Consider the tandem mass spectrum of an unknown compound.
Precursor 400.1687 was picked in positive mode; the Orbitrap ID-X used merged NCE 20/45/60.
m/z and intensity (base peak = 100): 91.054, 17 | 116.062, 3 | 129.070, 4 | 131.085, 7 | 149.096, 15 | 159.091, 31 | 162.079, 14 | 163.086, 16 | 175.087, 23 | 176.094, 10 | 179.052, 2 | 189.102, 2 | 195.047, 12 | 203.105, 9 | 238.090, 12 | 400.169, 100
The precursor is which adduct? [M+H]+. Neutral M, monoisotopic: 399.1617. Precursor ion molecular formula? C21H26N3O3S+. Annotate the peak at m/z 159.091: C10H11N2+. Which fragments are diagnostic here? 91.054 = benzyl/tropylium. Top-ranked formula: C21H25N3O3S. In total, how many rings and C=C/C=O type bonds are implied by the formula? 11. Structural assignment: Cc1nn(CCNS(=O)(=O)c2ccc3c(c2)CCCC3)c(C)c1-c1ccco1.
